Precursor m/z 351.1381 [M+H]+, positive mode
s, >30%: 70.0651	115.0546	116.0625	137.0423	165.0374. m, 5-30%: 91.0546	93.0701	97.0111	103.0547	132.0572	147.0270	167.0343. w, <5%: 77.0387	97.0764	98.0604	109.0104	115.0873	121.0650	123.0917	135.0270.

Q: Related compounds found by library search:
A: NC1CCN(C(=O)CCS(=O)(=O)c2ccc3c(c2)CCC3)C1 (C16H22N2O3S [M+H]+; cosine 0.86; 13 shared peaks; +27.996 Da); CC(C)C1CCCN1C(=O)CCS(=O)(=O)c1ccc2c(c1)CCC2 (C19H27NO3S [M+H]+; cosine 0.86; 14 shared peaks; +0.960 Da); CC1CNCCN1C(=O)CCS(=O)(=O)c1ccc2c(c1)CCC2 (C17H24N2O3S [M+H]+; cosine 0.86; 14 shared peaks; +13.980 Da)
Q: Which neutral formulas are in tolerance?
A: C17H22N2O4S (+2.3 ppm), C10H17ClF2N10 (+4.0 ppm), C10H16F6N6O (+5.3 ppm); 82 CHNOPSFCl formulas within 10 ppm
Q: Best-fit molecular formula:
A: C17H22N2O4S
Q: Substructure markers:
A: 91.0546 = benzyl/tropylium
Q: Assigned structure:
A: O=C(CCS(=O)(=O)c1ccc2c(c1)CCC2)NC1CCCNC1=O
Q: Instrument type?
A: Bruker timsTOF Pro 2
Q: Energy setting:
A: 60 eV
Q: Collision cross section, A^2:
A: 183.6
